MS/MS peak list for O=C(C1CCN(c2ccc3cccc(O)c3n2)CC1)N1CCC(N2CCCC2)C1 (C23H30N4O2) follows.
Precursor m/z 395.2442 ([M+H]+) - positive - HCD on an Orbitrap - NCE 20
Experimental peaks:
**Large** 395.2434 [C23H31N4O2+]
**Medium** 255.1126 [C15H15N2O2+] 317.2222
**Small** 285.1960
